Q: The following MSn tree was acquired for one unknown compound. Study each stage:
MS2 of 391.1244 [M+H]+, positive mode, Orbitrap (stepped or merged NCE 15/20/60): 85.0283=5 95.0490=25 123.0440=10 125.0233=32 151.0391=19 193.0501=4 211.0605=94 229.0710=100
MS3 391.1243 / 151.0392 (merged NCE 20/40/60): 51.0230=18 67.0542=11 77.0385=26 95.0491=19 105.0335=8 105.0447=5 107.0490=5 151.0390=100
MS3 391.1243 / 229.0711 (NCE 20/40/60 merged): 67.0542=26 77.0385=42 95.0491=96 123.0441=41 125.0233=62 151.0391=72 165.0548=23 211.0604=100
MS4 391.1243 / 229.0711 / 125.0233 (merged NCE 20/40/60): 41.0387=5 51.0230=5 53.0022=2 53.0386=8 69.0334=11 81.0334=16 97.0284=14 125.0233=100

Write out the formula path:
C16H23O11+, minus C8H16O8 gives C8H7O3+
C16H23O11+, minus C6H10O5 gives C10H13O6+, minus C4H8O3 gives C6H5O3+
What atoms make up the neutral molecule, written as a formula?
C16H22O11
Candidate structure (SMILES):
CC1OC(=O)CC2C(C(=O)O)=COC(OC3OC(CO)C(O)C(O)C3O)C12
